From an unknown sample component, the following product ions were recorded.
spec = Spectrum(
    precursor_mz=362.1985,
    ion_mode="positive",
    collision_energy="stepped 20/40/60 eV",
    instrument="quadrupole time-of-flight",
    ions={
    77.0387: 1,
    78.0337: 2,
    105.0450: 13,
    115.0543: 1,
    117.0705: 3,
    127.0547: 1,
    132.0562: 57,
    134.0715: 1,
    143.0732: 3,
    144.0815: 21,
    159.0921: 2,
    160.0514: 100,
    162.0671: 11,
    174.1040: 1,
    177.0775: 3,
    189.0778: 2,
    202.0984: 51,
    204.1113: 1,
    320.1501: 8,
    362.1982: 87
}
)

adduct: [M+H]+
neutral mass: 361.1903
formula: C21H23N5O
rdbe: 13
smiles: Cc1nc2c(cnn2C(C)C)cc1C(=O)NCCc1c[nH]c2ccccc12
